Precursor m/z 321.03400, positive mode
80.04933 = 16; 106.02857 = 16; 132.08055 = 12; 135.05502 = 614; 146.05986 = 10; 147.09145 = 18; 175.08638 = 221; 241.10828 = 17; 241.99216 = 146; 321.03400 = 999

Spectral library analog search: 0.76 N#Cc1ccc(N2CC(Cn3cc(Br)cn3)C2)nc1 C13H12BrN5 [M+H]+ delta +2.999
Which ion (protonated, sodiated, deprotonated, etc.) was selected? [M+H]+
Which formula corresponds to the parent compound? C13H13BrN4O
Top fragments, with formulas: 241.99216 C8H9BrN3O+, 175.08638 C10H11N2O+, 135.05502 C7H7N2O+
Functional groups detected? amide, pyridine, pyrazole, aryl bromide
Output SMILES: O=C(c1ccncc1)N1CC(Cn2cc(Br)cn2)C1
Which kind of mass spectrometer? Orbitrap ID-X
Energy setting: 20% (normalized)
